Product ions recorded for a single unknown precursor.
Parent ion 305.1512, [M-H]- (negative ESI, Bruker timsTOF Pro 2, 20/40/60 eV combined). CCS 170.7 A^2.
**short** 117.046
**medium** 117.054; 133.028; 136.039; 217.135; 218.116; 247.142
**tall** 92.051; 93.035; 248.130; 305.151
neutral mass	306.1580
precursor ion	C16H21N2O4-
fragments	247.142 C14H19N2O2-, 218.116 C13H16NO2-, 136.039 C7H6NO2-, 133.028 C8H5O2-, 93.035 C6H5O-, 92.051 C6H6N-
formula	C16H22N2O4
rdbe	7
groups	amide, alcohol, benzene ring
smiles	c1cccc(C(=O)N2CCCCC(CO)C2)c1OCC(N)=O
